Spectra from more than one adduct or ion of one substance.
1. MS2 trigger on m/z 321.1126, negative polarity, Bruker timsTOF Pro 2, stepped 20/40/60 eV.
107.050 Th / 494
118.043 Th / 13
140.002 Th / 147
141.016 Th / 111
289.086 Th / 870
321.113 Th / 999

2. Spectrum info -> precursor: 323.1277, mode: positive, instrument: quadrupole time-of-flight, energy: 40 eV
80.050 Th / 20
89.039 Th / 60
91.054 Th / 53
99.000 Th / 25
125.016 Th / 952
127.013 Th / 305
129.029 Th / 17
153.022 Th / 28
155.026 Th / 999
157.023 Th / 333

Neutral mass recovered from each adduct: 322.1199 from 321.1126 as [M-H]-; 322.1204 from 323.1277 as [M+H]+.
{"formula": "C15H19ClN4O2", "fragments": "from the [M-H]- precursor, 289.086 C14H14ClN4O-; 107.050 C7H7O-", "smiles": "COc1cc(Cl)ccc1CN1CC(OC)C(c2c[nH]nn2)C1"}
